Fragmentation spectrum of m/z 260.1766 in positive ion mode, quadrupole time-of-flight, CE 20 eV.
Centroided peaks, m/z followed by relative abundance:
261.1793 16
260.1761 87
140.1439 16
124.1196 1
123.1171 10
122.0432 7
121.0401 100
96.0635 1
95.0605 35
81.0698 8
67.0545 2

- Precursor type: [M+H]+
- neutral_monoisotopic_mass: 259.1685
- Assign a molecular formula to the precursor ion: C15H22N3O+
- How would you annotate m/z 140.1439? C9H18N+
- What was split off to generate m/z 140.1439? C6H4N2O
- what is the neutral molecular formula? C15H21N3O
- Count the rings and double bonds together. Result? 7
- Enter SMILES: c1ncccc1NC(=O)NC1CCCC(C2CC2)C1
- Which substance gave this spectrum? rac-3-[(1R,3S)-3-cyclopropylcyclohexyl]-1-(pyridin-3-yl)urea
